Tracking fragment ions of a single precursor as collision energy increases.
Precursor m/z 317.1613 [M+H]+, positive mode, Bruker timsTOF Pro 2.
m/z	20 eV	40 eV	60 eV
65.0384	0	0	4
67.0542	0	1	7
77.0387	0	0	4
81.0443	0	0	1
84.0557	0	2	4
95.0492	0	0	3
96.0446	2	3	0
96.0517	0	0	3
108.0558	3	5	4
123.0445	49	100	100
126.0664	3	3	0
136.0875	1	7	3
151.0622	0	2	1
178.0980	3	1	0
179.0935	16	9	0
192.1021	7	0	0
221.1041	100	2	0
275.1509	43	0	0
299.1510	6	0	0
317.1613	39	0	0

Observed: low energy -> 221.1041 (C10H13N4O2+) base peak; high energy -> 123.0445 (C7H7O2+) base peak.
formula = C16H20N4O3
smiles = C1CN(C(=O)c2oc(C)cc2C)CC1n1ccc(NC(C)=O)n1
